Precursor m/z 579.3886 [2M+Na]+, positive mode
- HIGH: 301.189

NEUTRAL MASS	278.1994
FORMULA	C16H26N2O2
INSTRUMENT	Bruker timsTOF Pro 2
COLLISION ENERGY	40 eV
CCS	246.4
